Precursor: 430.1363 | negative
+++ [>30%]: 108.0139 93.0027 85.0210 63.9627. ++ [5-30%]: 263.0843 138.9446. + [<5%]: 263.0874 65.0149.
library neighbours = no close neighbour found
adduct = [M+HCOO]-
candidate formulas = C16H21F2N5O2S (-0.8 ppm), C10H21ClFN9O4 (-2.1 ppm), C23H25Cl2N (+4.4 ppm); 103 CHNOPSFCl formulas within 10 ppm
formula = C16H21F2N5O2S
precursor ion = C17H22F2N5O4S-
fragments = 93.0027 C2H5O2S-, 65.0149 C3HN2-, 63.9627 O2S-
rdbe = 8
smiles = CCS(=O)(=O)N1CCc2c(cccc2NCc2ncnn2CC(F)F)C1
instrument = Bruker timsTOF Pro 2
collision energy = 60 eV
ccs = 192.3
